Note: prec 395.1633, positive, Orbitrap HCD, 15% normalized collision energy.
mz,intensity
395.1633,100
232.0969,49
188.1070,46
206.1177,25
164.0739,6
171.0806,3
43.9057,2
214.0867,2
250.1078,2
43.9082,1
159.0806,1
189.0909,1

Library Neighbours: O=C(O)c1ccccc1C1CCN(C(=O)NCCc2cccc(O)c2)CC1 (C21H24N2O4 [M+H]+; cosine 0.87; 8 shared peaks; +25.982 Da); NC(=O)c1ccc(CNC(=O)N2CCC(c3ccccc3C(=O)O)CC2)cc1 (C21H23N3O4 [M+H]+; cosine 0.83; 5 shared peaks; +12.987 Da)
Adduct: [M+H]+
Neutral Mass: 394.1562
Candidate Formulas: C19H26N2O5S (-0.6 ppm), C16H30ClF3O3S (+1.0 ppm), C11H21F2N10O2P (+1.4 ppm), C25H24F2S (-1.7 ppm); 69 CHNOPSFCl formulas within 5 ppm
Formula: C19H26N2O5S
Precursor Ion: C19H27N2O5S+
Smiles: O=C(O)c1ccccc1C1CCN(C(=O)NCC2CCCCS2(=O)=O)CC1
